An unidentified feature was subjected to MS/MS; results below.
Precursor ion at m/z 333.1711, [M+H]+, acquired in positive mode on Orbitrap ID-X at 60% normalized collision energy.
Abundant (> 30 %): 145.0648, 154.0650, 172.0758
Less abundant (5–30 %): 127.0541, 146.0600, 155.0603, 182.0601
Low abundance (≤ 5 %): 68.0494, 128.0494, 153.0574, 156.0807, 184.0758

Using [M+H]+, the arithmetic 333.1711 - 1.0073 gives 332.1638 Da for M.
Neutral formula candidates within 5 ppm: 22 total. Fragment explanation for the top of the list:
C20H20N4O +0.3 ppm, 100%
C17H21FN4O2 -3.1 ppm, 100%
C18H25N2O2P -4.6 ppm, 100%
Result: C20H20N4O (+0.3 ppm, RDBE 13). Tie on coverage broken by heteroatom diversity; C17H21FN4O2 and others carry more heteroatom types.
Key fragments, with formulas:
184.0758 C12H10NO+, loss of C8H11N3
182.0601 C12H8NO+, loss of C8H13N3
155.0603 C10H7N2+, loss of C10H14N2O
154.0650 C11H8N+, loss of C9H13N3O
146.0600 C9H8NO+, loss of C11H13N3
The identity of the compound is Cc1cnn(C2CCN(C(=O)c3cncc(-c4ccccc4)c3)C2)c1, formula C20H20N4O.
